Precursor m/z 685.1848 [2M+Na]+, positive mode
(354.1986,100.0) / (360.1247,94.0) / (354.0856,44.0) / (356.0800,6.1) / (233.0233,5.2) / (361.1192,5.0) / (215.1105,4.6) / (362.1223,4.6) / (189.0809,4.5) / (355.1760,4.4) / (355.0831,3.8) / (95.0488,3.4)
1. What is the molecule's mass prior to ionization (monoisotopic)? 331.0975
2. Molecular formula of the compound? C18H18ClNO3
3. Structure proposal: c1c(C(=O)Nc2ccc(OC3CCCC3)cc2)ccc(O)c1Cl
4. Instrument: Bruker timsTOF Pro 2
5. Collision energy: 60 eV
6. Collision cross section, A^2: 263.5
